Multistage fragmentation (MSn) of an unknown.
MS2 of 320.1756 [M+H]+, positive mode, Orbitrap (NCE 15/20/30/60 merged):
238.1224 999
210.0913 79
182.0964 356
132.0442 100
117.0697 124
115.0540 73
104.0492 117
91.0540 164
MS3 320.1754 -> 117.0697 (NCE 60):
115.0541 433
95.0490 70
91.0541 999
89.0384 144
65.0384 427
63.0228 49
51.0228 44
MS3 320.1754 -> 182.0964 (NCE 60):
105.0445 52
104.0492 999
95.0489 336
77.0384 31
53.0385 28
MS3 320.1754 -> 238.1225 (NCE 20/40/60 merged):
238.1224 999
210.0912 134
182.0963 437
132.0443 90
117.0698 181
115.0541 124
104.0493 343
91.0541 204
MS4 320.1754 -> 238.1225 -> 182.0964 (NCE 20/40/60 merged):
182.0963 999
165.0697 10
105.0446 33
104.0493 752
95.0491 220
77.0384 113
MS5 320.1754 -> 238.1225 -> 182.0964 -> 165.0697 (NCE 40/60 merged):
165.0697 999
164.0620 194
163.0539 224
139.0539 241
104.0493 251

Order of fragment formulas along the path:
C20H22N3O+ -(C7H10N2O)-> C13H12N+
C20H22N3O+ -(C4H6N2)-> C16H16NO+ -(C3H4O)-> C13H12N+ -(H3N)-> C13H9+
Formula: C20H21N3O
Smiles: Cc1nccn1CCC(C(N)=O)(c1ccccc1)c1ccccc1
Name: Imidafenacin
